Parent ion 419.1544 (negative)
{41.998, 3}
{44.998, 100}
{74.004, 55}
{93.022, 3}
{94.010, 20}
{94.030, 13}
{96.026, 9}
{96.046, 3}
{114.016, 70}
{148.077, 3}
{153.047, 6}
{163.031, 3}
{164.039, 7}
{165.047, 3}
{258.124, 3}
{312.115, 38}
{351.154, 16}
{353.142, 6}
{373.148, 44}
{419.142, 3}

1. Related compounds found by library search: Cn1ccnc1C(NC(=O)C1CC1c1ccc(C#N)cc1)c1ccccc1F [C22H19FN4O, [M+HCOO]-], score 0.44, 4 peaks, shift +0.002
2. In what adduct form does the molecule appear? [M+HCOO]-
3. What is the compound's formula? C19H20F2N4O2
4. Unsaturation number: 11
5. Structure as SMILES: O=c1cccc2n1CC1CC2CN(C(=O)NC(C)c2c(F)cncc2F)C1
6. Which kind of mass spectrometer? Orbitrap ID-X, MSn scans merged into one pseudo-MS2
7. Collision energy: merged NCE 15/20/40/60
